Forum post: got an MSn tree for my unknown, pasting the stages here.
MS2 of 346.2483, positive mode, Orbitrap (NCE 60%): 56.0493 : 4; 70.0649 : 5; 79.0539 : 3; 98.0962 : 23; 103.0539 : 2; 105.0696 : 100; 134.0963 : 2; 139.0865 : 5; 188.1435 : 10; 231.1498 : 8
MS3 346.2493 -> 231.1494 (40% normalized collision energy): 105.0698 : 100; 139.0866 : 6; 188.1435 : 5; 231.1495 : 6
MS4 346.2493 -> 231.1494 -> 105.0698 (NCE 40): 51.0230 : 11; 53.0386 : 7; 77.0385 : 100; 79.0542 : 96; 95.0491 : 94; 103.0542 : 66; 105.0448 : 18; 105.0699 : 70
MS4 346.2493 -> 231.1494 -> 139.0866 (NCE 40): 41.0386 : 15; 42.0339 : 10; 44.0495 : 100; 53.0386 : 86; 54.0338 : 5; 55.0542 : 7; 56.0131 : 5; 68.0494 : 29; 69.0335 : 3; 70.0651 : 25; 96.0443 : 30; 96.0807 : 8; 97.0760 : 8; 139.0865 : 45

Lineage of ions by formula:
C20H32N3O2+ -(C6H13NO)-> C14H19N2O+ -(C6H10N2O)-> C8H9+
C20H32N3O2+ -(C6H13NO)-> C14H19N2O+ -(C7H8)-> C7H11N2O+
Adduct: [M+H]+
Formula: C20H31N3O2
Smiles: CC1(O)CCCN(C(=O)NC2CCN(CCc3ccccc3)CC2)C1
